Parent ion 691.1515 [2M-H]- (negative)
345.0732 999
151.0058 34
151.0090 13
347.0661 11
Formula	C14H16F2N2O4S
Instrument	Bruker timsTOF Pro 2
Collision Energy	20/40/60 eV combined
Ccs	260.1
